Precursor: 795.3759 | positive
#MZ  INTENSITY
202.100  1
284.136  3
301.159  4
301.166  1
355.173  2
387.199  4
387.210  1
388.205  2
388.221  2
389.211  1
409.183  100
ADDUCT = [2M+Na]+
FORMULA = C18H25F3N4O2
NAME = 3-methoxy-N-{2-[4-methyl-6-(trifluoromethyl)pyrimidin-2-yl]-octahydro-1H-isoindol-5-yl}propanamide
SMILES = COCCC(=O)NC1CCC2CN(c3nc(C)cc(C(F)(F)F)n3)CC2C1
INSTRUMENT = Bruker timsTOF Pro 2
COLLISION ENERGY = 60 eV
CCS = 251.9
